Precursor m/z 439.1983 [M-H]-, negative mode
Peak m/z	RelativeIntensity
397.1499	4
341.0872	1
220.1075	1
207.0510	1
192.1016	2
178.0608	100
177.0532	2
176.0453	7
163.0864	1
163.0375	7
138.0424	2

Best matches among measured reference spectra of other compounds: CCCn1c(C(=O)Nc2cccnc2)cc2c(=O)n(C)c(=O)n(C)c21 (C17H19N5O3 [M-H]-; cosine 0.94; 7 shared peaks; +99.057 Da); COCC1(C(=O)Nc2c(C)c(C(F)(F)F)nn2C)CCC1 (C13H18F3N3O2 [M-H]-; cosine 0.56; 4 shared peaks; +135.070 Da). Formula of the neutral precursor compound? C23H28N4O5. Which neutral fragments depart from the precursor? C3H6 (propene) to 397.1499. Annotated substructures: ester; amide; benzene ring; pyrimidine. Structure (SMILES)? CCCCOC(=O)c1ccc(NC(=O)c2cc3c(=O)n(C)c(=O)n(C)c3n2CCC)cc1. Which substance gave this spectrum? butyl 4-(1,3-dimethyl-2,4-dioxo-7-propyl-2,3,4,7-tetrahydro-1H-pyrrolo(2,3-d)pyrimidine-6-carboxamido)benzoate. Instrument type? Orbitrap ID-X. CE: NCE 45%.
